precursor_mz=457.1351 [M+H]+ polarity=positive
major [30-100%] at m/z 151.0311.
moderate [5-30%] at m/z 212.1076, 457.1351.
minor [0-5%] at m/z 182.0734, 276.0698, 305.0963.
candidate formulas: C31H21O2P (-0.2 ppm), C13H30ClN2O11P (+0.5 ppm), C24H25ClN2O3S (+0.8 ppm), C12H25ClF3N6O5P (+3.0 ppm), C15H31Cl2FN2O6S (+3.1 ppm); 163 CHNOPSFCl formulas within 5 ppm
formula: C24H25ClN2O3S
name: kn-92
smiles: COc1ccc(S(=O)(=O)Nc2ccccc2CN(C)CC=Cc2ccc(Cl)cc2)cc1
instrument: Orbitrap ID-X
collision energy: NCE 20
